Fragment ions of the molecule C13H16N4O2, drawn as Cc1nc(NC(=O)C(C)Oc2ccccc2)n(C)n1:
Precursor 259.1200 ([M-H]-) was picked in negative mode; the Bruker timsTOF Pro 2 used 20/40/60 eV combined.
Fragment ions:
{(93.0355 1.00) / (112.0516 0.06) / (165.0781 0.16) / (187.0986 0.25) / (259.1206 0.15)}
